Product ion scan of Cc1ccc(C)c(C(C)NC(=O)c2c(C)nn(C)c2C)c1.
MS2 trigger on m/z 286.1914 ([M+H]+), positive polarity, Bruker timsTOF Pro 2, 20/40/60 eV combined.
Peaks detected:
> {91.0546, 15} = C7H7+
> {105.0704, 25} = C8H9+
> {111.0922, 51} = C6H11N2+
> {131.0859, 12} = C10H11+
> {133.1017, 100} = C10H13+
> {137.0715, 37} = C7H9N2O+
> {154.0981, 44} = C7H12N3O+
> {286.1920, 67} = C17H24N3O+
